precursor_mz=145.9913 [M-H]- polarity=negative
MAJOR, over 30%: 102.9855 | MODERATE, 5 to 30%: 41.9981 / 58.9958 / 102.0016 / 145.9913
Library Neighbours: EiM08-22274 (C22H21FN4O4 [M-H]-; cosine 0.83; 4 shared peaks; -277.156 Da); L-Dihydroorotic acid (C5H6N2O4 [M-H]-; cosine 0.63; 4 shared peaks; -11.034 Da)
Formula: C4H5NO3S
Fragments: 102.9855 C3H3O2S-; 102.0016 C3H4NOS-; 58.9958 C2H3S-; 41.9981 CNO-
Smiles: O=C1NC(C(=O)O)CS1
Name: Procysteine
Instrument: Orbitrap ID-X, MSn scans merged into one pseudo-MS2
Collision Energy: merged NCE 20/30/40/60
